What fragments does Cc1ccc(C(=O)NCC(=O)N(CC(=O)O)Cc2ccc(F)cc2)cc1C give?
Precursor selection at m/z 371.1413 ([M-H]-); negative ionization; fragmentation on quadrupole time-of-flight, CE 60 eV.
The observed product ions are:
strong (>30%): 95.031 [C6H4F-] 144.083
medium (5-30%): 109.046 [C7H6F-] 142.065 [C10H8N-] 148.076 [C9H10NO-]
weak (<5%): 105.072 130.066 [C9H8N-] 130.069 134.041 [C8H5FN-] 136.056 [C8H7FN-] 160.074 182.060
